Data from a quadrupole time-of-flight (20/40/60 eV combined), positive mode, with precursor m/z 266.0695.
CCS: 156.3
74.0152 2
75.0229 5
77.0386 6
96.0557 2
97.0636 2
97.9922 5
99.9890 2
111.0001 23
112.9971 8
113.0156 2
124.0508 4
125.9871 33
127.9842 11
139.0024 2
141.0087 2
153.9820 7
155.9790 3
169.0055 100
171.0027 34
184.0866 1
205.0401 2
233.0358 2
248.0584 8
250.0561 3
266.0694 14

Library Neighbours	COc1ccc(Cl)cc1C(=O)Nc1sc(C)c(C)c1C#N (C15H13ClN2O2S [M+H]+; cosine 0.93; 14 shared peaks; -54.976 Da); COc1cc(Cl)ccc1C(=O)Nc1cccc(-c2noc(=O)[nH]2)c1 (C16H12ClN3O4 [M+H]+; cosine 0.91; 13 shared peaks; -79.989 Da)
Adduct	[M+H]+
Formula	C12H12ClN3O2
Neutral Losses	H2O (water) to 248.0584
Rdbe	8
Smiles	c1cc(OC)c(C(=O)Nc2ccn(C)n2)cc1Cl
